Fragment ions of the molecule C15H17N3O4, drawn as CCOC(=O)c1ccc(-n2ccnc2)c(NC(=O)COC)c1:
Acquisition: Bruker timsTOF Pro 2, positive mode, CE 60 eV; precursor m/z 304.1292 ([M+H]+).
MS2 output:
abundant (over 30%):
92.050 / 116.050 [C8H6N+] / 128.050 [C9H6N+] / 129.047 / 131.061 / 143.061 [C9H7N2+] / 145.076 [C9H9N2+] / 155.061 [C10H7N2+] / 170.071 [C10H8N3+] / 171.079 / 175.051 / 180.056 [C11H6N3+] / 181.064 / 182.071 [C11H8N3+] / 189.066 [C10H9N2O2+] / 202.061 [C10H8N3O2+] / 214.062 [C11H8N3O2+] / 215.068 / 216.077 [C11H10N3O2+] / 230.056 [C11H8N3O3+]
CCS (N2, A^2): 174.9
